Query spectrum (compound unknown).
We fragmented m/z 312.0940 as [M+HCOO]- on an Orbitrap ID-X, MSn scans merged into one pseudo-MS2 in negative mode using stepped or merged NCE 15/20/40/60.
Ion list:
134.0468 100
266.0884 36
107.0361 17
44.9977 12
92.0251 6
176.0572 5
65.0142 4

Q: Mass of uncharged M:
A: 267.0968
Q: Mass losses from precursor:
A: CH2O2 (formic acid from the adduct) to 266.0884
Q: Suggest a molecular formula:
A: C10H13N5O4
Q: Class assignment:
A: Nucleosides, nucleotides, and analogues > Purine nucleosides
Q: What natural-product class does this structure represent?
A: Carbohydrates > Nucleosides
Q: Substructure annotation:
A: alcohol, imidazole, pyrimidine
Q: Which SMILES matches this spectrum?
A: n1cnc2c(ncn2C2OC(CO)C(O)C2O)c1N
